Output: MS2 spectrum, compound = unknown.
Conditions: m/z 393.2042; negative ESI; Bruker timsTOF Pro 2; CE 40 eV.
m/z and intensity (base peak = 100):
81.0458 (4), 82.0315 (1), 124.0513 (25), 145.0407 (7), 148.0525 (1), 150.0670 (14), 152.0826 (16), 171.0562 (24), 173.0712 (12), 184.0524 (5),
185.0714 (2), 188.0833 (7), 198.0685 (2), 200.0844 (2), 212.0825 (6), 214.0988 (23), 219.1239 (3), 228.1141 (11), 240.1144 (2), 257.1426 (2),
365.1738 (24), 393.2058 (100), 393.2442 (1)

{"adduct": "[M-H]-", "neutral_mass": "394.2117", "neutral_losses": "C2H4 (ethylene) to 365.1738", "formula": "C21H26N6O2", "smiles": "CCOc1cc(C)nc(N2CCN(C(C)c3nc4ccccc4c(=O)[nH]3)CC2)n1", "name": "2-{1-[4-(4-ethoxy-6-methylpyrimidin-2-yl)piperazin-1-yl]ethyl}-3,4-dihydroquinazolin-4-one"}
